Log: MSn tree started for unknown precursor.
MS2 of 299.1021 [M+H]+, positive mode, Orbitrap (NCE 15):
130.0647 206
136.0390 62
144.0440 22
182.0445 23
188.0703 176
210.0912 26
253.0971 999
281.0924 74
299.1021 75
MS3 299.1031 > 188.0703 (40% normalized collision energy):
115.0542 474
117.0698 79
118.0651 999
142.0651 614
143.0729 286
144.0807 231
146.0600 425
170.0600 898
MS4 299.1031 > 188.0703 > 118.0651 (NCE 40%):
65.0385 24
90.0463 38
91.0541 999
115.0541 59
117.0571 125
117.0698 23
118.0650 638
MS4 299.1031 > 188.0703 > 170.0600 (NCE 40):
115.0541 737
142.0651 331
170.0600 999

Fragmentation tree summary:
C16H15N2O4+ -(C5H5NO2)-> C11H10NO2+ -(C3H2O2)-> C8H8N+
C16H15N2O4+ -(C5H5NO2)-> C11H10NO2+ -(H2O)-> C11H8NO+
Question: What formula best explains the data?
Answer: C16H14N2O4
Question: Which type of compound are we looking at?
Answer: Organic acids and derivatives > Carboxylic acids and derivatives > Amino acids, peptides, and analogues
Question: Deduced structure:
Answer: O=C(NC(Cc1c[nH]c2ccccc12)C(=O)O)c1ccco1
Question: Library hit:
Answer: 2-[(Furan-2-carbonyl)-amino]-3-(1H-indol-3-yl)-propionic acid
